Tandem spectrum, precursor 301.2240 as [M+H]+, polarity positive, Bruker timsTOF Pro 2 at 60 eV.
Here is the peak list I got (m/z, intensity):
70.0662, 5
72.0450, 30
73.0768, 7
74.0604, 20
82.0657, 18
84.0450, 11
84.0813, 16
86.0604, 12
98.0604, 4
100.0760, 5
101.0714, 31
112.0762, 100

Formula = C14H28N4O3
Smiles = CN(CC(N)=O)CC1CN(CC(=O)NC(C)(C)C)CCO1
Name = 2-[({4-[(tert-butylcarbamoyl)methyl]morpholin-2-yl}methyl)(methyl)amino]acetamide
